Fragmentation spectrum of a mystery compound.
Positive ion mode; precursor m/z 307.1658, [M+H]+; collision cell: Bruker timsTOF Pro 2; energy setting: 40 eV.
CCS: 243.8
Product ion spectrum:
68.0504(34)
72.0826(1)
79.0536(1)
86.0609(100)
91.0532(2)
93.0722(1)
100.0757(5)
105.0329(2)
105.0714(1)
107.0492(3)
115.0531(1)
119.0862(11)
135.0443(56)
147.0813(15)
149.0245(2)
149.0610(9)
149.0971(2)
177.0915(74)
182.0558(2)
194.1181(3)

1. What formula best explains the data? C16H22N2O4
2. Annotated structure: CC(C)(CNC(=O)C1CC(O)CN1)c1ccc2c(c1)OCO2
3. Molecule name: N-[2-(1,3-dioxaindan-5-yl)-2-methylpropyl]-4-hydroxypyrrolidine-2-carboxamide
